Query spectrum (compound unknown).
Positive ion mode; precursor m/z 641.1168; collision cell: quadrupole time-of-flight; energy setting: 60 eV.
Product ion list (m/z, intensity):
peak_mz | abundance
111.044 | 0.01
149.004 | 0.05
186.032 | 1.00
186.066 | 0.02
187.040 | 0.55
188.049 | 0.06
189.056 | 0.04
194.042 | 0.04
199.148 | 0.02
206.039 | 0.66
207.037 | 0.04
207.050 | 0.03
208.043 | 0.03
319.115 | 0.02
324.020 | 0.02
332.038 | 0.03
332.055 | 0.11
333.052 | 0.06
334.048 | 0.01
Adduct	[2M+Na]+
Neutral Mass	309.0635
Precursor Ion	C30H26F4N2NaO4S2+
Fragments	206.039 C9H7F2NNaO+; 186.032 C9H6FNNaO+
Formula	C15H13F2NO2S
Rdbe	9
Groups	amide; benzene ring; aryl fluoride
Smiles	O=C(NCCS(=O)c1ccccc1)c1cccc(F)c1F
